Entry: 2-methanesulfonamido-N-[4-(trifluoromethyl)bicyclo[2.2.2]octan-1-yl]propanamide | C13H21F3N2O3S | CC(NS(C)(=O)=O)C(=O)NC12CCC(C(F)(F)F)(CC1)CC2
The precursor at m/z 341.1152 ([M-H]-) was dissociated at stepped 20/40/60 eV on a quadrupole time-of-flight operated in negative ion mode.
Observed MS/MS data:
m/z  intensidade  atribuição
78.9837  12
93.9942  17
144.0645  5
263.1402  100  C12H18F3N2O-
341.1154  83  C13H20F3N2O3S-
